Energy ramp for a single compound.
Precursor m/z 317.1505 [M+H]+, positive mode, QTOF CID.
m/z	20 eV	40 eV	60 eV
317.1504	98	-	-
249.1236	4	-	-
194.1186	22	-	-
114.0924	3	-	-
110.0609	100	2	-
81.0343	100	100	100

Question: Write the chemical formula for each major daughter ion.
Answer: 110.0609 C6H8NO+; 81.0343 C5H5O+
Question: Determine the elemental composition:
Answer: C17H20N2O4
Question: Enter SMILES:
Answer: O=C(NC1CC2CCC1O2)N(Cc1ccco1)Cc1ccco1
